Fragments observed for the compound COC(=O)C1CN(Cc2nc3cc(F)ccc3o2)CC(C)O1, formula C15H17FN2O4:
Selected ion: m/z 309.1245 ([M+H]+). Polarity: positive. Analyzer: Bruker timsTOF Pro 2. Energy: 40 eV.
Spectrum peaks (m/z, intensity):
84.081:9 86.061:8 87.045:4 98.061:2 112.076:28 114.092:4 140.071:2 144.102:14 150.035:4 157.074:2 172.097:100
